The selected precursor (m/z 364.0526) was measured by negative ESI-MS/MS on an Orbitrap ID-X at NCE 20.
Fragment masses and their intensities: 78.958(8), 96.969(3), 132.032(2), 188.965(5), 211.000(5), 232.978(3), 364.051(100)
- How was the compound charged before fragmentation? [M-H]-
- Formula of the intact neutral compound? C16H16ClN3O3S
- Which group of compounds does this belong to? Benzenesulfonamides
- Report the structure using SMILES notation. C(=O)(NN1c2ccccc2CC1C)c1ccc(Cl)c(S(N)(=O)=O)c1
- What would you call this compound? Indapamide
